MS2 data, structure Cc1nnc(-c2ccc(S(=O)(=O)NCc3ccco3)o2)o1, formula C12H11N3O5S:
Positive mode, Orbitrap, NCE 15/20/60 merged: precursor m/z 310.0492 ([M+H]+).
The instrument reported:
242.0230 | 1.00 "C8H8N3O4S+"
81.0332 | 0.40 "C5H5O+"
212.9965 | 0.21 "C7H5N2O4S+"
310.0491 | 0.16 "C12H12N3O5S+"
137.0342 | 0.15 "C6H5N2O2+"
122.0470 | 0.08 "C6H6N2O+"
121.0392 | 0.08 "C6H5N2O+"
53.0383 | 0.07 "C4H5+"
78.0334 | 0.06 "C5H4N+"
51.0227 | 0.05 "C4H3+"
96.0441 | 0.04 "C5H6NO+"
43.0176 | 0.03
